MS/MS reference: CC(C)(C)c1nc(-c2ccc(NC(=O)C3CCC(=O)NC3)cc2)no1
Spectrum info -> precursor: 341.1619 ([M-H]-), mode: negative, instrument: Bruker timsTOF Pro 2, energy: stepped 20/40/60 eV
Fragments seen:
30-100%: 341.162 [C18H21N4O3-] 158.036 [C8H4N3O-]. 5-30%: 256.096 131.049 [C9H7O-]. 0-5%: 212.083 [C12H10N3O-] 130.041 [C7H4N3-].
